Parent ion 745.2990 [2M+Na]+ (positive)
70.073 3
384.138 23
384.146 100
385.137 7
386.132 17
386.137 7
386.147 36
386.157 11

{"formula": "C19H24ClN3O2", "instrument": "Bruker timsTOF Pro 2", "collision_energy": "40 eV", "ccs": "278.3"}
